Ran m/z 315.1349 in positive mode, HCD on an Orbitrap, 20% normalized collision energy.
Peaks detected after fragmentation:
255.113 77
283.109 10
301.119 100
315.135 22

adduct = [M+H]+
formula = C17H18N2O4
fragments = 301.119 C16H17N2O4+; 283.109 C16H15N2O3+; 255.113 C15H15N2O2+
class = Pyridoindoles
smiles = CCc1c(C(=O)OC)ncc2[nH]c3cc(OC)c(OC)cc3c12
name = DMCM
